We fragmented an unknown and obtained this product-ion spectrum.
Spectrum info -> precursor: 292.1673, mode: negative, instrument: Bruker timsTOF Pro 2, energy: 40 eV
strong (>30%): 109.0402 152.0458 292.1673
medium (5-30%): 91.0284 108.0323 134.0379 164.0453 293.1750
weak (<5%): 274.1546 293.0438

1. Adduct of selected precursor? [M-H]-
2. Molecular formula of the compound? C15H23N3O3
3. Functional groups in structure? amide, alcohol
4. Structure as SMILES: CC(C)(CNC(=O)c1cc(C(N)=O)c[nH]1)C1(O)CCCC1
